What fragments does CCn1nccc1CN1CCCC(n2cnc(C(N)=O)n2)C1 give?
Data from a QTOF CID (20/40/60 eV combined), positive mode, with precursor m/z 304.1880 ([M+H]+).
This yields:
# MZ,Relative
81.0450,42
84.0813,6
96.0811,2
109.0766,100
192.1500,8
304.1890,23
